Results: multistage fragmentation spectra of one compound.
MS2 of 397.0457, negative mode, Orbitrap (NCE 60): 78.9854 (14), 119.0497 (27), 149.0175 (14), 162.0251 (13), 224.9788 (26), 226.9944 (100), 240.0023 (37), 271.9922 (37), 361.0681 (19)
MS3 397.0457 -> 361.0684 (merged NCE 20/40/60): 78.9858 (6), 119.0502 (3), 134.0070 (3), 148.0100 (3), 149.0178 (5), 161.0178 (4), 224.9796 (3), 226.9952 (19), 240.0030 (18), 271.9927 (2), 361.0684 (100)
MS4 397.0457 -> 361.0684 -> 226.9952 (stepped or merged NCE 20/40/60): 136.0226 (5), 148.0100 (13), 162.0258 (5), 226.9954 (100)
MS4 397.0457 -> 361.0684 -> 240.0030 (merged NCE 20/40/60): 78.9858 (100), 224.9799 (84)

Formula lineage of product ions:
C17H18ClN2O3S2- -(ClH)-> C17H17N2O3S2- -(C9H10O)-> C8H7N2O2S2-
C17H18ClN2O3S2- -(ClH)-> C17H17N2O3S2- -(C8H9O)-> C9H8N2O2S2-
{"adduct": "[M+Cl]-", "formula": "C17H18N2O3S2", "smiles": "COc1ccc(CCNc2nc3c(S(C)(=O)=O)cccc3s2)cc1"}
